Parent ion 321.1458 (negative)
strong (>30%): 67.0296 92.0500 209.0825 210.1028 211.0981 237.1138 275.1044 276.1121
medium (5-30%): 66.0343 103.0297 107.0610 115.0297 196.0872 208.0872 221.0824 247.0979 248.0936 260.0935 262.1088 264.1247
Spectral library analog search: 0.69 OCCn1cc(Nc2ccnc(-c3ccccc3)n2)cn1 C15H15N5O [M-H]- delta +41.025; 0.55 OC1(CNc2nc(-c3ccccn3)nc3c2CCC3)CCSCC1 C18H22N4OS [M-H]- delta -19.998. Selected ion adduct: [M-H]-. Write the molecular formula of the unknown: C17H18N6O. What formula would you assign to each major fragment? 275.1044 C15H11N6-, 262.1088 C15H12N5-, 260.0935 C15H10N5-, 248.0936 C14H10N5-, 211.0981 C12H11N4-, 209.0825 C12H9N4-, 196.0872 C12H10N3-, 67.0296 C3H3N2-. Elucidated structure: OCCn1cc(Nc2nc(-c3cccnc3)nc3c2CCC3)cn1. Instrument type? Orbitrap ID-X. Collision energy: NCE 60%.
